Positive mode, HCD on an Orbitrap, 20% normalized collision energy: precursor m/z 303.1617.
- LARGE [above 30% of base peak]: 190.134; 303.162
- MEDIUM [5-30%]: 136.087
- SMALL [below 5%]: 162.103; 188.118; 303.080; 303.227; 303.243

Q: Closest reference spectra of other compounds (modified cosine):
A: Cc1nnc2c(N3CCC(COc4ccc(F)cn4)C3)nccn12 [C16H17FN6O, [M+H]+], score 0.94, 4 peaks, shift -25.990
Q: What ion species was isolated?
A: [M+H]+
Q: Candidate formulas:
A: C16H19FN4O (+0.4 ppm), C16H27FS2 (+2.0 ppm), C19H18N4 (+4.2 ppm); 11 CHNOPSFCl formulas within 5 ppm
Q: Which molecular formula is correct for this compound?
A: C16H19FN4O
Q: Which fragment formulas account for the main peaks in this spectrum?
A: 190.134 C11H16N3+, 136.087 C7H10N3+
Q: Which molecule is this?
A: 2-(3-{[(5-fluoropyridin-2-yl)oxy]methyl}pyrrolidin-1-yl)-4,6-dimethylpyrimidine
Q: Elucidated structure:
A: Cc1cc(C)nc(N2CCC(COc3ccc(F)cn3)C2)n1
